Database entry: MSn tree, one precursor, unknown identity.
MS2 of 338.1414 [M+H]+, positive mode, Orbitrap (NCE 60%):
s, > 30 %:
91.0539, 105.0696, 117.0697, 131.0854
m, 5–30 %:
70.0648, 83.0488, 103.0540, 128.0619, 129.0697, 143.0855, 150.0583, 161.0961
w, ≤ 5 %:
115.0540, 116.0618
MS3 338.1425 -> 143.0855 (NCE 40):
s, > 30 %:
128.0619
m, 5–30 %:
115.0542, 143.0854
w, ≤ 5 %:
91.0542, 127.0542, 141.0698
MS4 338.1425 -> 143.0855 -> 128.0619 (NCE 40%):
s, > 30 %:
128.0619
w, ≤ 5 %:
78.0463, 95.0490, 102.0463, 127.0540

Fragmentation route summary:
C17H24NO4S+ -(C6H13NO4S)-> C11H11+ -(CH3)-> C10H8+
formula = C17H23NO4S
smiles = C1CC(C(=O)N2CCC(S(C)(=O)=O)C2)(c2ccccc2)CCO1
